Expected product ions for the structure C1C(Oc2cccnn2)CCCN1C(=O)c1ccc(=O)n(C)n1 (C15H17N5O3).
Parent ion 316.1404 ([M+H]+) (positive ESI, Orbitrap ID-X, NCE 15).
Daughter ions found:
137.035:4 C6H5N2O2+
155.045:5
166.061:6 C7H8N3O2+
220.108:100 C11H14N3O2+
